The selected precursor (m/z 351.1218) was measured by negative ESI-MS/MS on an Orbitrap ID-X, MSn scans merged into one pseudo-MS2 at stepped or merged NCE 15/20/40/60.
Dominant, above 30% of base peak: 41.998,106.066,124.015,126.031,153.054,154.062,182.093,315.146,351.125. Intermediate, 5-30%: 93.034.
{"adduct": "[M+Cl]-", "neutral_mass": "316.1535", "formula": "C16H20N4O3", "precursor_ion": "C16H20ClN4O3-", "fragments": "315.146 C16H19N4O3-, 182.093 C8H12N3O2-, 154.062 C6H8N3O2-, 106.066 C7H8N-, 41.998 CNO-", "smiles": "CCOc1ncc(NC(=O)Nc2ccccc2C)c(OCC)n1"}
